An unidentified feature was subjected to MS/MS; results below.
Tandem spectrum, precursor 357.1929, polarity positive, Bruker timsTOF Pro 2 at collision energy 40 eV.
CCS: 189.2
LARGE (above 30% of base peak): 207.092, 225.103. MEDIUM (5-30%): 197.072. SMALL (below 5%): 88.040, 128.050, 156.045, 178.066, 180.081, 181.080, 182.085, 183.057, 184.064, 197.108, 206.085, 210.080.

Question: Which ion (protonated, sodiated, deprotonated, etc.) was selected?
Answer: [M+H]+
Question: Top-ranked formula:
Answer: C19H24N4O3
Question: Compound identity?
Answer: ethyl N-(2-{[2-(pyrrolidin-1-yl)quinolin-3-yl]formamido}ethyl)carbamate
Question: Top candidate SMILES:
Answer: CCOC(=O)NCCNC(=O)c1cc2ccccc2nc1N1CCCC1
